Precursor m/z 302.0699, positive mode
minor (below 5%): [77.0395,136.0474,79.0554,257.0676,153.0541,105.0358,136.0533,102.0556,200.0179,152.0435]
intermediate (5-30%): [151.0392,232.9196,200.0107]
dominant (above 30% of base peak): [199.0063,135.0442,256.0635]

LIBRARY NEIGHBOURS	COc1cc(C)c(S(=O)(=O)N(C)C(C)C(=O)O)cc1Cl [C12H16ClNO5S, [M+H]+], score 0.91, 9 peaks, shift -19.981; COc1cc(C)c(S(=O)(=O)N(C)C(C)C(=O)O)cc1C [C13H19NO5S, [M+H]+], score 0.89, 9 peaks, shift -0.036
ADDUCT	[M+H]+
CANDIDATE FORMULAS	C12H15NO6S (+2.0 ppm), C7H10F3N5O5 (-2.6 ppm), C9H14ClF2N3O4 (-4.9 ppm), C10H13Cl2N7 (+5.6 ppm); 48 CHNOPSFCl formulas within 10 ppm
FORMULA	C12H15NO6S
FRAGMENTS	256.0635 C11H14NO4S+; 199.0063 C8H7O4S+; 135.0442 C8H7O2+
NEUTRAL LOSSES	CH2O2 (formic acid (or H2O + CO)) to 256.0635
SMILES	Cc1cc2c(cc1S(=O)(=O)N(C)C(C)C(=O)O)OCO2
INSTRUMENT	Bruker timsTOF Pro 2
COLLISION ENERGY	20 eV
CCS	159.2
